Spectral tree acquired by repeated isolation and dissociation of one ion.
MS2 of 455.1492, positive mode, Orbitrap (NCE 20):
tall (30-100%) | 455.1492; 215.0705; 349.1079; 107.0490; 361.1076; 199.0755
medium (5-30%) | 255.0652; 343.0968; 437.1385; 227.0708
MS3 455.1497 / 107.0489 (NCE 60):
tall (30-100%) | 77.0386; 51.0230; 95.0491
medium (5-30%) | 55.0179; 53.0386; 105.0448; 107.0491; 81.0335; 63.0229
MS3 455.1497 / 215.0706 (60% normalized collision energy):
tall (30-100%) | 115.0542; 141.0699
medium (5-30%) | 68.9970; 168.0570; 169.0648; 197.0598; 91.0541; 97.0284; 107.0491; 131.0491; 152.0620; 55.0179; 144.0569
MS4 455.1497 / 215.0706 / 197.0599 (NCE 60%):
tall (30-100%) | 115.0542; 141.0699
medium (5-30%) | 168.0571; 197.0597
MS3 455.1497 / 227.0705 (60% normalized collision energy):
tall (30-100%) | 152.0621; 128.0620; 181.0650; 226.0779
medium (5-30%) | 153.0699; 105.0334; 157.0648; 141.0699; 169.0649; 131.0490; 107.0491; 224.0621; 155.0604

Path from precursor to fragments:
C28H23O6+, minus C21H16O5 gives C7H7O+
C28H23O6+, minus C15H12O3 gives C13H11O3+, minus H2O gives C13H9O2+
C28H23O6+, minus C14H12O3 gives C14H11O3+
1. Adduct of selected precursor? [M+H]+
2. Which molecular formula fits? C28H22O6
3. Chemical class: Phenylpropanoids and polyketides > 2-arylbenzofuran flavonoids
4. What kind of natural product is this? Shikimates and Phenylpropanoids > Stilbenoids > Oligomeric stibenes
5. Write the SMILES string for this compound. c1(C=Cc2cc(O)cc3c2C(c2cc(O)cc(O)c2)C(c2ccc(O)cc2)O3)ccc(O)cc1
6. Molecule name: Epsilon-viniferin
7. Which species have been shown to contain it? Vitis vinifera, Gnetum parvifolium and 41 more
